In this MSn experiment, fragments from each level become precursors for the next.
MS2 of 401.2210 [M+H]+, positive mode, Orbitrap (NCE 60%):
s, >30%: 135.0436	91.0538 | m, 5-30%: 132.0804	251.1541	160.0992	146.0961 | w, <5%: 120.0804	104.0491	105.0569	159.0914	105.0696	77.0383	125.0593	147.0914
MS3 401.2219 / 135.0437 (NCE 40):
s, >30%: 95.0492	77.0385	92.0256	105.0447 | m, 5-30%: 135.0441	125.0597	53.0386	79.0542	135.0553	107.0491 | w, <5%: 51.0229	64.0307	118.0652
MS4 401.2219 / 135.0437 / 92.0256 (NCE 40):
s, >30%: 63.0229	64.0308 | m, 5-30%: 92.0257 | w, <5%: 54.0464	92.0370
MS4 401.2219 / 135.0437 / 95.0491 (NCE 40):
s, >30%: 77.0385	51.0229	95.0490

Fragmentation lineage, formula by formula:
C26H29N2O2+, minus C18H22N2 gives C8H7O2+, minus C2H3O gives C6H4O+
C26H29N2O2+, minus C18H22N2 gives C8H7O2+, minus C2O gives C6H7O+
{"formula": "C26H28N2O2", "smiles": "COc1ccc(C(=O)CC(c2ccccc2)N2CCN(c3ccccc3)CC2)cc1"}
